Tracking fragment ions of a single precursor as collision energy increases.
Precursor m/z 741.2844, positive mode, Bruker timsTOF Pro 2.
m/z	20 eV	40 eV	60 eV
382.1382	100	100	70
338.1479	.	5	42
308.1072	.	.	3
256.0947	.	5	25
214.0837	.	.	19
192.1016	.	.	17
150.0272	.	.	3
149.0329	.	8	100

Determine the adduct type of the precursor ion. [2M+Na]+
What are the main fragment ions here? 382.1382 C18H21N3NaO5+, 338.1479 C17H21N3NaO3+, 256.0947 C13H15NNaO3+, 214.0837 C11H13NNaO2+, 192.1016 C11H14NO2+
Candidate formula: C18H21N3O5
Inferred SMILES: COc1cc2c(cc1OC)C(CC(=O)O)N(C(=O)Cn1cccn1)CC2
